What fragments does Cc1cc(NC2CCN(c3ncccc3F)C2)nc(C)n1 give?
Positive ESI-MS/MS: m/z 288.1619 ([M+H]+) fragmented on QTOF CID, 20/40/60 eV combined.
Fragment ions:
above 30% of base peak: m/z 288.164 [C15H19FN5+]
5-30%: m/z 96.025 [C5H3FN+] 124.088 [C6H10N3+] 150.060 [C8H7FN2+] 165.083 [C9H10FN2+]
below 5%: m/z 123.036 [C6H4FN2+] 125.052 [C6H6FN2+] 137.052 [C7H6FN2+] 148.076 149.052 [C8H6FN2+] 163.068 [C9H8FN2+] 176.119 [C10H14N3+]
